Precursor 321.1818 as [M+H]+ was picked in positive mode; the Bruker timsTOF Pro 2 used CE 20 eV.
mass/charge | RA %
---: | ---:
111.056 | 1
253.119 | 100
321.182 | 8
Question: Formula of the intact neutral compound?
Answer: C17H24N2O4
Question: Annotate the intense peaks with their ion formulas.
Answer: 253.119 C12H17N2O4+
Question: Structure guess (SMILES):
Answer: O=C(Nc1ccc(OC2CCCC2)nc1)C1(CO)CCOCC1
